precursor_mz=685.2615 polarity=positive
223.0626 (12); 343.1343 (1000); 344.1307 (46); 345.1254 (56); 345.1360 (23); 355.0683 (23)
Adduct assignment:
[2M+H]+
Monoisotopic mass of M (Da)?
342.1263
Proposed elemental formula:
C16H18N6OS
Major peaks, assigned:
343.1343 C16H19N6OS+
So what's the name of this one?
1-methyl-5-{methyl[3-(thiophen-3-yl)-[1,2,4]triazolo[4,3-b]pyridazin-6-yl]amino}piperidin-2-one
Proposed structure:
CN1CC(N(C)c2ccc3nnc(-c4ccsc4)n3n2)CCC1=O
Instrument:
Bruker timsTOF Pro 2
CE:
40 eV
Collision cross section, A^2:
243.0
